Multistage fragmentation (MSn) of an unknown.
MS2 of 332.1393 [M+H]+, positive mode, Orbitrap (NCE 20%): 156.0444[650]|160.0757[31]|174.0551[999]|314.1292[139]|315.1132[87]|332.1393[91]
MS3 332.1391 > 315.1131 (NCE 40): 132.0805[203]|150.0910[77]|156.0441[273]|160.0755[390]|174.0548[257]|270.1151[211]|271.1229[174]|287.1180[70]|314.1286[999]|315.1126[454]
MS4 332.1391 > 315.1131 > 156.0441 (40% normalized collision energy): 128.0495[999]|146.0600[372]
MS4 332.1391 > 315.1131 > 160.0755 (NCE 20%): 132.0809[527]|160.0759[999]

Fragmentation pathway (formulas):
C20H18N3O2+ -(H3N)-> C20H15N2O2+ -(C10H9NO)-> C10H6NO+
C20H18N3O2+ -(H3N)-> C20H15N2O2+ -(C10H5NO)-> C10H10NO+
Proposed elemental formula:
C20H17N3O2
Which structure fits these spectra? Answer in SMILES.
NC(=O)c1cccc2c1CCCN2C(=O)c1cccc2cccnc12
